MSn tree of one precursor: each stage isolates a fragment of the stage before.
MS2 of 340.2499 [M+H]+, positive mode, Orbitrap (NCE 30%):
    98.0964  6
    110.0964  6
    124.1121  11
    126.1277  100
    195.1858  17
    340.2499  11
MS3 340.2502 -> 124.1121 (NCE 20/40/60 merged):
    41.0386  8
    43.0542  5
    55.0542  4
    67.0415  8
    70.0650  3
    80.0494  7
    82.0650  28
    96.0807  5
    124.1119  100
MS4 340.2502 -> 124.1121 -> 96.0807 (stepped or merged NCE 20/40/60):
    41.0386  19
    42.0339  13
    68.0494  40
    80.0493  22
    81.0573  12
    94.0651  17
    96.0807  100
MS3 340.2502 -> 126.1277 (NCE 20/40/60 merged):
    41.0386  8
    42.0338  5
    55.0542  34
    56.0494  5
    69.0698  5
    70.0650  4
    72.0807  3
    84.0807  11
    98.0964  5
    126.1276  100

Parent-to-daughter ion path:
C20H30N5+ -(C12H16N4)-> C8H14N+ -(C2H4)-> C6H10N+
C20H30N5+ -(C12H14N4)-> C8H16N+
1. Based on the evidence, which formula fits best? C20H29N5
2. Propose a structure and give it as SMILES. C1CC(N2CCCC2c2nc(-c3ccccc3)n[nH]2)CCN1CCC
3. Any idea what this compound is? 4-[2-(5-PHENYL-4H-1,2,4-TRIAZOL-3-YL)PYRROLIDIN-1-YL]-1-PROPYLPIPERIDINE
